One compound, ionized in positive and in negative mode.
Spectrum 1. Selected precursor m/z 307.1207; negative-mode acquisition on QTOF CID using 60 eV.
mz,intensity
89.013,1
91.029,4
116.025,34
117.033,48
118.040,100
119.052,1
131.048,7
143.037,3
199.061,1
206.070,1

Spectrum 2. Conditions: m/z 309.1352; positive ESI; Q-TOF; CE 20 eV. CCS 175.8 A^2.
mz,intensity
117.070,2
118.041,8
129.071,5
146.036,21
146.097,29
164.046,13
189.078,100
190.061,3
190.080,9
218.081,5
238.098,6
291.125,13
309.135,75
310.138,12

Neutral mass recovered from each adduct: 308.1280 from 307.1207 as [M-H]-, 308.1279 from 309.1352 as [M+H]+.
1. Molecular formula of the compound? C17H16N4O2
2. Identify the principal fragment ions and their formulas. from the [M-H]- precursor, 143.037 C7H3N4-; 118.040 C6H4N3-; 117.033 C8H5O-; 116.025 C6H2N3-
3. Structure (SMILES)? O=C(c1ccc2nc[nH]c2n1)N1CCOC(c2ccccc2)C1
